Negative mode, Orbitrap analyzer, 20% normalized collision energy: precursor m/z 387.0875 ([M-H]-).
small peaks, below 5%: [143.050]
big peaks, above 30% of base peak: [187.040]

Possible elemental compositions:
C23H16O6 (+0.2 ppm), C12H20F3N4O3PS (+0.5 ppm), C15H14FN8O2P (-3.5 ppm), C15H21Cl2F3N2O2 (+4.0 ppm); 90 CHNOPSFCl formulas within 5 ppm
Anyone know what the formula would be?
C23H16O6
For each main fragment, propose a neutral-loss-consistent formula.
187.040 C11H7O3-
The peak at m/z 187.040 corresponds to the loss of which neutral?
C12H8O3
Identify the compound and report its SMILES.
O=C(O)c1cc2ccccc2c(Cc2c(O)c(C(=O)O)cc3ccccc23)c1O
Structure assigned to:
Pamoic acid
